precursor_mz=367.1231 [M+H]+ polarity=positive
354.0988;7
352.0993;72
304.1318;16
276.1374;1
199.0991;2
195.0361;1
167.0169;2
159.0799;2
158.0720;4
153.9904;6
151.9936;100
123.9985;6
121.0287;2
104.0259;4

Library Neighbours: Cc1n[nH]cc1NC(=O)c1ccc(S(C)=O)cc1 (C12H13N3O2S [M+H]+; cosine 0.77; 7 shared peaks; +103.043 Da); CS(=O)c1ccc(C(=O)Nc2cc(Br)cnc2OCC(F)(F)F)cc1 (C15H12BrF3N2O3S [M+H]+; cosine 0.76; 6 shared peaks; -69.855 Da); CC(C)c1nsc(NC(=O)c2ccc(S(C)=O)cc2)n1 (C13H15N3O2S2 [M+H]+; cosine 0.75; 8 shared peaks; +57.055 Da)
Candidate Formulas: C13H24Cl2N6S (-0.5 ppm), C15H27Cl2F3S (-1.2 ppm), C19H18N4O2S (+2.1 ppm), C10H17F2N8O3P (+7.9 ppm); 124 CHNOPSFCl formulas within 10 ppm
Formula: C19H18N4O2S
Fragments: 352.0993 C18H16N4O2S+; 304.1318 C18H16N4O+; 158.0720 C9H8N3+; 104.0259 C5H2N3+
Neutral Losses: CH3 (a methyl radical) to 352.0993
Groups: amide; benzene ring
Smiles: CS(=O)c1ccc(C(=O)N2CCn3c(nnc3-c3ccccc3)C2)cc1
Instrument: Bruker timsTOF Pro 2
Collision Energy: 40 eV
Ccs: 195.7
